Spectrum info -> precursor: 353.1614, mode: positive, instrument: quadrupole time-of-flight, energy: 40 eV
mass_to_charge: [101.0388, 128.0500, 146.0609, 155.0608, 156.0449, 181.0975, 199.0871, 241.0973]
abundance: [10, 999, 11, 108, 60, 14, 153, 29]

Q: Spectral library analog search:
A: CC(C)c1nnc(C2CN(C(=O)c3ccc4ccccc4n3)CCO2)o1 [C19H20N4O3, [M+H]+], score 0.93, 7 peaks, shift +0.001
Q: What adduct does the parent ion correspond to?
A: [M+H]+
Q: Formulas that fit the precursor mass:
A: C19H20N4O3 (+1.7 ppm), C9H18F6N8 (-4.9 ppm), C14H26FN2O5P (-6.3 ppm), C14H18F2N8O (-8.6 ppm); 60 CHNOPSFCl formulas within 10 ppm
Q: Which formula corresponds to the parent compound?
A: C19H20N4O3
Q: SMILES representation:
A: CC(C)c1nnc(C2CN(C(=O)c3nccc4ccccc34)CCO2)o1
